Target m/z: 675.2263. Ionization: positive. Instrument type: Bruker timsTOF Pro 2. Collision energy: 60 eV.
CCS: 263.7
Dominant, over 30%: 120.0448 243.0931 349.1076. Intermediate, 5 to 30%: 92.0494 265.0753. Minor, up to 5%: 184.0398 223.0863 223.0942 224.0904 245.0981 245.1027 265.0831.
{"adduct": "[2M+Na]+", "formula": "C17H15FN4O2", "rdbe": "12", "smiles": "Cc1cccc(C(=O)NC(c2noc(C)n2)c2ccccc2F)n1", "name": "N-[(2-fluorophenyl)(5-methyl-1,2,4-oxadiazol-3-yl)methyl]-6-methylpyridine-2-carboxamide"}
